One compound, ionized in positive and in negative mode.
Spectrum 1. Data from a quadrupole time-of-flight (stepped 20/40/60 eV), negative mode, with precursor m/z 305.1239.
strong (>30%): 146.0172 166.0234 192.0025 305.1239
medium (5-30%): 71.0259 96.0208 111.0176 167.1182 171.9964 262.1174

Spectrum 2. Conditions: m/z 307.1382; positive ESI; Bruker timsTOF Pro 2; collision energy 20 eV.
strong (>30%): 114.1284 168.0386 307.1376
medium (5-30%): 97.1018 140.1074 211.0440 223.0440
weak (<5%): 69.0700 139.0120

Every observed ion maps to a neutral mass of 306.1312 from 305.1239 as [M-H]-, 306.1309 from 307.1382 as [M+H]+.
Top-ranked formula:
C12H17F3N4O2
Can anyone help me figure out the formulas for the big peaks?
from the [M+H]+ precursor, 223.0440 C6H6F3N4O2+, 211.0440 C5H6F3N4O2+, 168.0386 C4H5F3N3O+, 114.1284 C7H16N+, 97.1018 C7H13+
Q: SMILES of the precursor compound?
CCCC1(CNC(=O)NCc2nc(C(F)(F)F)no2)CC1
What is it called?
3-[(1-propylcyclopropyl)methyl]-1-{[3-(trifluoromethyl)-1,2,4-oxadiazol-5-yl]methyl}urea
